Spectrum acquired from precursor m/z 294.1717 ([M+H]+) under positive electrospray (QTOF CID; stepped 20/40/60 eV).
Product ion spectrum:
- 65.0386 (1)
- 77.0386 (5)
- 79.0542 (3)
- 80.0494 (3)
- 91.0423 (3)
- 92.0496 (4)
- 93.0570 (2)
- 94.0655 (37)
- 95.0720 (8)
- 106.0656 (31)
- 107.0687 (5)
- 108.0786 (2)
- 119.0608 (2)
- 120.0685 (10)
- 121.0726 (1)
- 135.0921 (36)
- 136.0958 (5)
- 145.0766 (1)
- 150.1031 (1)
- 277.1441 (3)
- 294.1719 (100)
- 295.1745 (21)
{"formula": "C17H19N5", "smiles": "Cc1ccc2ncnc(NCc3cccc(N(C)C)n3)c2c1", "name": "N-{[6-(dimethylamino)pyridin-2-yl]methyl}-6-methylquinazolin-4-amine"}
